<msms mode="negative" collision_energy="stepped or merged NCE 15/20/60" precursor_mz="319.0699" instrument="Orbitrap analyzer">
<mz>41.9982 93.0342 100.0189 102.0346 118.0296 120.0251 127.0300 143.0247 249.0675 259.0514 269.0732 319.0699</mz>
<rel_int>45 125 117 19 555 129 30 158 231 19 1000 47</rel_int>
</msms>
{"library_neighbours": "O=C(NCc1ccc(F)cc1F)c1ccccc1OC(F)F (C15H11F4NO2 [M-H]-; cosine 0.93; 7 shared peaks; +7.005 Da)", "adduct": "[M-H]-", "neutral_mass": "320.0773", "candidate_formulas": "C16H11F3N2O2 (-0.3 ppm), C11H17N2O7P (-0.5 ppm), C11H20ClF2O4P (+5.0 ppm); 43 CHNOPSFCl formulas within 5 ppm", "formula": "C16H11F3N2O2", "precursor_ion": "C16H10F3N2O2-", "diagnostic_ions": "41.9982 = cyanate", "smiles": "N#Cc1ccc(CNC(=O)c2ccccc2OC(F)F)c(F)c1"}
